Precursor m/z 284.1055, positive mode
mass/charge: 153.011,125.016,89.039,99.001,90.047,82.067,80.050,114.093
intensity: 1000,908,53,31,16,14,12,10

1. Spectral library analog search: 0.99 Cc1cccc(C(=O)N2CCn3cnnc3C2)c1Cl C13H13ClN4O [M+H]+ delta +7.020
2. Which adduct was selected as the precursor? [M+H]+
3. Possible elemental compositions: C13H10FN7 (+0.2 ppm), C14H18ClNO3 (+2.5 ppm), C12H17N3O3S (-3.0 ppm), C9H19Cl2N5O (+5.5 ppm); 31 CHNOPSFCl formulas within 10 ppm
4. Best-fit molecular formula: C14H18ClNO3
5. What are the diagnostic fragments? 125.016 = chlorobenzyl
6. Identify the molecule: [(2S,4S)-1-(3-chloro-2-methylbenzoyl)-4-methoxypyrrolidin-2-yl]methanol
7. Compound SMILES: c1(C(=O)N2CC(OC)CC2CO)cccc(Cl)c1C
8. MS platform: Bruker timsTOF Pro 2
9. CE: 40 eV
10. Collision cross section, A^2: 161.6
